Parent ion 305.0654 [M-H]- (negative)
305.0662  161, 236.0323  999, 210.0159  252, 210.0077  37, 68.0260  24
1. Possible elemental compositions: C12H14N6S2 (+1.8 ppm), C11H10N6O5 (+4.6 ppm), C7H16ClFN4O6 (-5.1 ppm), C14H14F4OS (+8.3 ppm); 67 CHNOPSFCl formulas within 10 ppm
2. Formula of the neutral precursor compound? C12H14N6S2
3. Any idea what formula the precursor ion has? C12H13N6S2-
4. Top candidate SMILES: Cc1sc2nc(SCCn3cncn3)nc(N)c2c1C
5. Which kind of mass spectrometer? Bruker timsTOF Pro 2
6. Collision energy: 20 eV
7. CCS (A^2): 183.2
